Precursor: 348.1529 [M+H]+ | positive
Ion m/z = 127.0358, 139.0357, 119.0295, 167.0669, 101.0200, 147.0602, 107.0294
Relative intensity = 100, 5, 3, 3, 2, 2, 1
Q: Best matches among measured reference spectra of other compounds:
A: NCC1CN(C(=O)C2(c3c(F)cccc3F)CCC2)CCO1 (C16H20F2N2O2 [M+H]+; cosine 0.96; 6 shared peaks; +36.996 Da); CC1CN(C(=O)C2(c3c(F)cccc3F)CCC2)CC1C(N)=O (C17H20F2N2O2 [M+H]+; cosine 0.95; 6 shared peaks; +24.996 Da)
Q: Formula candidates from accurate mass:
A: C12H27ClFN3O3S (+3.0 ppm), C18H19F2N3O2 (+3.1 ppm), C18H22FN3OS (-3.3 ppm), C23H19F2N (-8.4 ppm), C18H25N3S2 (-9.7 ppm); 62 CHNOPSFCl formulas within 10 ppm
Q: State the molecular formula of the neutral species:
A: C18H19F2N3O2
Q: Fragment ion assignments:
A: 139.0357 C8H5F2+; 127.0358 C7H5F2+
Q: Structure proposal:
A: O=C(NC1CC(O)C1n1cccn1)C1(c2c(F)cccc2F)CCC1
Q: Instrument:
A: Bruker timsTOF Pro 2
Q: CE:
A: 60 eV
Q: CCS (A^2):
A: 172.1
